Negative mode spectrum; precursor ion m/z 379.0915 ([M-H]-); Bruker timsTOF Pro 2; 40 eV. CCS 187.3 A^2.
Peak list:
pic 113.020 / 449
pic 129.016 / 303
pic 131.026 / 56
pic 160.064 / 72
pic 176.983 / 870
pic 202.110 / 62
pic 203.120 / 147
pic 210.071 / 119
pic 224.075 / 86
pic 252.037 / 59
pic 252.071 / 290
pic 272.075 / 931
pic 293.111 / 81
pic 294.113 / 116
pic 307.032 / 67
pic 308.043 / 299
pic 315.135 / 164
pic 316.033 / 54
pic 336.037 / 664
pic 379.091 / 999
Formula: C18H18F2N2O3S
Smiles: CCCN1C(=O)CCc2cc(NS(=O)(=O)c3cc(F)ccc3F)ccc21
